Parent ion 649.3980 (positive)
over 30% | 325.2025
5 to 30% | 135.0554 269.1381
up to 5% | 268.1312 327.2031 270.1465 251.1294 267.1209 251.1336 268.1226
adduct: [2M+H]+
formula: C19H24N4O
precursor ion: C38H49N8O2+
fragments: 325.2025 C19H25N4O+, 269.1381 C15H17N4O+, 135.0554 C7H7N2O+
smiles: CNc1ccc(C(=O)N2CCN(C(C)(C)C)c3ccccc32)cn1
name: 5-(4-tert-butyl-1,2,3,4-tetrahydroquinoxaline-1-carbonyl)-N-methylpyridin-2-amine
instrument: Bruker timsTOF Pro 2
collision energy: 20/40/60 eV combined
ccs: 266.5
